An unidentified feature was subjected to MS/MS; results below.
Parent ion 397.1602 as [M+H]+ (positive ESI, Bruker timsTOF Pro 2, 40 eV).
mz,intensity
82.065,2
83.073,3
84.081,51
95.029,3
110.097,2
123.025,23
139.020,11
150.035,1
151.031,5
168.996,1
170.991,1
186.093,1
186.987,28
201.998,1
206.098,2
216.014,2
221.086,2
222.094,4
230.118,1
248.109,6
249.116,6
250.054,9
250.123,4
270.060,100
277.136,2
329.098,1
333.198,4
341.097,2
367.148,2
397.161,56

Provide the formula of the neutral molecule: C19H25FN2O4S
Write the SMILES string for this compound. O=C(c1ccc(F)c(S(=O)(=O)N2CCCCC2)c1)N1CCC2(CCOC2)C1
